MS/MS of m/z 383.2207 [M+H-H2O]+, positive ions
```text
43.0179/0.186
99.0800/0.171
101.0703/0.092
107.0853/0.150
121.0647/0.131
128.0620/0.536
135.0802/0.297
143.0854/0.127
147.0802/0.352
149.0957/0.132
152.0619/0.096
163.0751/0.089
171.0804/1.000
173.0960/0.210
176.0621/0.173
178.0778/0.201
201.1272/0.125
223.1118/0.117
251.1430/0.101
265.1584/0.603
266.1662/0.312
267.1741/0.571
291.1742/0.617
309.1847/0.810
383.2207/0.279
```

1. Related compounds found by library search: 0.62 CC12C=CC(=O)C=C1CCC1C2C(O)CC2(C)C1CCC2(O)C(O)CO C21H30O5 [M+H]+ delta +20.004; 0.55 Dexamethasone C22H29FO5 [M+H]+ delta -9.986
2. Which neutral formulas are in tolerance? C11H33N10O2PS (-1.6 ppm), C24H32O5 (-2.5 ppm), C16H33FN2O8 (+4.7 ppm); 39 CHNOPSFCl formulas within 5 ppm
3. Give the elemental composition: C24H32O5
4. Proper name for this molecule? deprodone propionate
5. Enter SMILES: CCC(=O)OC1(C(C)=O)CCC2C3CCC4=CC(=O)C=CC4(C)C3C(O)CC21C
6. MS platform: Orbitrap ID-X, MSn scans merged into one pseudo-MS2
7. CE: merged NCE 15/20/40/60
